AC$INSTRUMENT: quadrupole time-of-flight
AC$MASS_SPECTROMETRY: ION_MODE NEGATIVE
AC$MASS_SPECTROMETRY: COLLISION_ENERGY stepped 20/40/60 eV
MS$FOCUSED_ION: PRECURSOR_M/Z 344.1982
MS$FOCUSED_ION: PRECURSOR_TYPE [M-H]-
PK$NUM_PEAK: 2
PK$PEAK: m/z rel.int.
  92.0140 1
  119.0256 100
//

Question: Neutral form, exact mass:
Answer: 345.2052
Question: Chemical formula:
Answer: C19H27N3O3
Question: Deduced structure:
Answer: CCC(C)(C)C(O)C(=O)NC1CCC(Oc2ccc(C#N)cn2)CC1
